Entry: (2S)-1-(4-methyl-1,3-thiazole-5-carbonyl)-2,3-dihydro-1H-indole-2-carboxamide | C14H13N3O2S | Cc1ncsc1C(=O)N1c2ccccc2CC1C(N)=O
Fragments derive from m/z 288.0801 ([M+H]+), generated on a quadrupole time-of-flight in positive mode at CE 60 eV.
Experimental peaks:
118.066; 100 | 70.995; 86 | 126.001; 72 | 91.055; 67 | 98.006; 67 | 100.022; 38 | 73.010; 18 | 117.058; 18 | 128.050; 13 | 101.038; 4 | 77.039; 3 | 72.003; 3
